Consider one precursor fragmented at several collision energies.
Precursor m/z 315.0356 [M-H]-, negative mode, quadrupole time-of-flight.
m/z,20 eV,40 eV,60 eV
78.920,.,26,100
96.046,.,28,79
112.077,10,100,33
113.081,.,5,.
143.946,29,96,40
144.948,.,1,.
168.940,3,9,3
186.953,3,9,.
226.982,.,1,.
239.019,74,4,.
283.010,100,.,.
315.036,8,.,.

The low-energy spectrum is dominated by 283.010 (C11H12BrN2O2-), the high-energy spectrum by 78.920 (Br-).
formula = C12H17BrN2O3
smiles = COC(=O)CCC(C)(C)NC(=O)c1cc(Br)c[nH]1
